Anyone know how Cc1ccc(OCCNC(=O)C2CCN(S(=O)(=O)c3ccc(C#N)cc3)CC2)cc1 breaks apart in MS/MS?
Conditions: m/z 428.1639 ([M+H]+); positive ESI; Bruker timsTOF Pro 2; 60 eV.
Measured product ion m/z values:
strong (>30%): 102.034
medium (5-30%): 82.065 83.073 109.076 130.041 165.997
weak (<5%): 68.049 91.054 110.084 112.076 195.023 249.070
